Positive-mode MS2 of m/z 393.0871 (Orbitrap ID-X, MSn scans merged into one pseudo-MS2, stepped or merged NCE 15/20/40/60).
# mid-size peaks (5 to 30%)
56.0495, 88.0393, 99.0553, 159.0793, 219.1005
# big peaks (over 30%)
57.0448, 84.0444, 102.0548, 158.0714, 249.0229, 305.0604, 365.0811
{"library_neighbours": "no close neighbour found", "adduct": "[M+H]+", "neutral_mass": "392.0800", "formula": "C16H14ClFN6O3", "fragments": "102.0548 C4H8NO2+, 88.0393 C3H6NO2+, 84.0444 C4H6NO+, 56.0495 C3H6N+", "smiles": "NC(CC(=O)O)Cn1nnc(-c2ccc(Oc3ncc(Cl)cc3F)cc2)n1"}
